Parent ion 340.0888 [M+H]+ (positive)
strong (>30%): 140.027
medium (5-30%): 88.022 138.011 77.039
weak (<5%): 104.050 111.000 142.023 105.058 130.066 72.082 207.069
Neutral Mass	339.0808
Formula	C15H18ClN3O2S
Smiles	CN(C(=O)C1CSCN1)C1CCN(c2ccccc2Cl)C1=O
Instrument	Bruker timsTOF Pro 2
Collision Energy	60 eV
Ccs	175.3
